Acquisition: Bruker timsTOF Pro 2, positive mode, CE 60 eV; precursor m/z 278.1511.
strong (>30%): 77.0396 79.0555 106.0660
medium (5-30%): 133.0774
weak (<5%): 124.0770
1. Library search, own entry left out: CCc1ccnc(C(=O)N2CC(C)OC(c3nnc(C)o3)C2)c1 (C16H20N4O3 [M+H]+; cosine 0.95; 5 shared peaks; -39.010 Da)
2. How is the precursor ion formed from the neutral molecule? [M+H]+
3. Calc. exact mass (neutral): 277.1426
4. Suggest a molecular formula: C14H19N3O3
5. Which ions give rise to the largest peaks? 133.0774 C8H9N2+, 106.0660 C7H8N+, 77.0396 C6H5+
6. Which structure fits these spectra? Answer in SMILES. Cc1cnc(C(=O)N2CCOCC2CC(N)=O)c(C)c1
7. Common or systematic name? 2-[4-(3,5-dimethylpyridine-2-carbonyl)morpholin-3-yl]acetamide
